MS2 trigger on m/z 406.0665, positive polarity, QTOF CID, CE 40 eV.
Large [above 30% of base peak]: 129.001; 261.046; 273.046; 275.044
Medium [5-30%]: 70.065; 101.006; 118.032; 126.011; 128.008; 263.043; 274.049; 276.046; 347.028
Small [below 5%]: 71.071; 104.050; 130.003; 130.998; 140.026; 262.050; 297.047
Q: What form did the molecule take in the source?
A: [M+H]+
Q: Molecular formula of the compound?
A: C15H20ClN3O4S2
Q: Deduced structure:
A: NC(=O)CSCCC(=O)Nc1ccc(Cl)c(S(=O)(=O)N2CCCC2)c1
